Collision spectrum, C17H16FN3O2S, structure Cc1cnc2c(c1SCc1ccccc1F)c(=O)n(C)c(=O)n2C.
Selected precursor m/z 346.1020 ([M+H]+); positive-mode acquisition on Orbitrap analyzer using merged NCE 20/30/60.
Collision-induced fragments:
237.057/100%; 346.101/41%; 97.010/16%; 236.049/16%; 109.045/12%; 191.069/7%; 153.048/6%; 222.033/3%
125.029/3%; 223.059/3%; 152.040/2%; 233.072/2%
